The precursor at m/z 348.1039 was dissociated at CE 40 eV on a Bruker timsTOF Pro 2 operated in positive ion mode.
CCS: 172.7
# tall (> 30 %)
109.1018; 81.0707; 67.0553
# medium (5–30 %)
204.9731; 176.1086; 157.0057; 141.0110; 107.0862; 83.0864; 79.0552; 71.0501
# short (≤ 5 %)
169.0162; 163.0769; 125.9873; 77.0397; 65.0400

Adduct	[M+H]+
Formula	C15H22ClNO4S
Smiles	COc1ccc(S(=O)(=O)NC2CCOC(C(C)C)C2)cc1Cl
